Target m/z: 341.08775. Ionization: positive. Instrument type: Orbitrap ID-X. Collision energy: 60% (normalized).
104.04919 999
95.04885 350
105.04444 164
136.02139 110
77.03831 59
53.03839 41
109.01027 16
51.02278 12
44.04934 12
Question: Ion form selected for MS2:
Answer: [M+H]+
Question: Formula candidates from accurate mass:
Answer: C17H16N4S2 (-3.4 ppm), C13H18F2O6S (+3.7 ppm), C17H8N8O (-4.8 ppm); 49 CHNOPSFCl formulas within 5 ppm
Question: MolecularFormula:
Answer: C17H16N4S2
Question: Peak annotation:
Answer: 136.02139 C7H6NS+; 104.04919 C7H6N+; 77.03831 C6H5+
Question: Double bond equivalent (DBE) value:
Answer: 12
Question: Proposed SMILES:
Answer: CN(C)N=C1SC(=Nc2ccccc2)C(=Nc2ccccc2)S1
Question: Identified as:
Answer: 4,5-bis(phenylimino)-1,3-dithiolan-2-one dimethylhydrazone
